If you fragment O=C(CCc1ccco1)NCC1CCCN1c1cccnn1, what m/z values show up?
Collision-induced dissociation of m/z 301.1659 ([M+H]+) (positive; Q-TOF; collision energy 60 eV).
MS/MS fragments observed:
79.029:6
81.034:42
81.045:33
93.045:7
94.052:6
96.056:11
107.061:10
108.056:100
120.056:70
133.064:10
134.072:50
162.103:99
CCS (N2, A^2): 166.9
